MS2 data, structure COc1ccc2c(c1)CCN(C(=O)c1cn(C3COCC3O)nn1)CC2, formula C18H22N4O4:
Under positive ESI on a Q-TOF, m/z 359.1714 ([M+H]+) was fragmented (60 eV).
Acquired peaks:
30-100%: 144.057; 147.081 [C10H11O+]; 91.054 [C7H7+]; 146.066; 130.066 [C9H8N+]; 129.070 [C10H9+]; 127.054 [C10H7+]; 176.106 [C11H14NO+]; 128.062 [C10H8+]; 115.054 [C9H7+]; 131.050 [C9H7O+]; 159.081 [C11H11O+]
Ion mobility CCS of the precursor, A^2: 182.5
